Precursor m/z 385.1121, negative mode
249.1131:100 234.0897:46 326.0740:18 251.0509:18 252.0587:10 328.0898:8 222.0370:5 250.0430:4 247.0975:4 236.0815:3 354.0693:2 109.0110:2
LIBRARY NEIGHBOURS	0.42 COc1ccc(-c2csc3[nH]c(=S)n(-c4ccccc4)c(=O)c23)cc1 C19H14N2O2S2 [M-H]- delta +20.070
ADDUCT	[M-H]-
CANDIDATE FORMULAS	C22H18N4OS (-2.0 ppm), C11H23N4O9P (-2.3 ppm), C9H22F4N6O2S2 (+3.1 ppm), C16H29Cl2O4P (+3.4 ppm); 72 CHNOPSFCl formulas within 5 ppm
FORMULA	C22H18N4OS
FRAGMENTS	328.0898 C20H14N3S-; 326.0740 C20H12N3S-; 252.0587 C14H10N3S-; 250.0430 C14H8N3S-
CLASS	Thioethers / Aryl thioethers
SMILES	c1(C=Cc2n[nH]c3cc(Sc4ccccc4C(=O)NC)ccc23)ccccn1
NAME	Axitinib
INSTRUMENT	Orbitrap ID-X
COLLISION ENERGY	NCE 45
